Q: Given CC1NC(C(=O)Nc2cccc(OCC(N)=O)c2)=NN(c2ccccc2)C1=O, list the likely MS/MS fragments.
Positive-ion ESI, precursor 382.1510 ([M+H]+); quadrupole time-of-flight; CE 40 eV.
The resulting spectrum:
strong (>30%): 92.050 136.041 160.088
medium (5-30%): 69.045 119.061 120.046 120.082 132.045 146.060 148.040 163.052 172.087 175.052 176.035 188.082 193.062 216.078
weak (<5%): 122.061 133.078 204.079
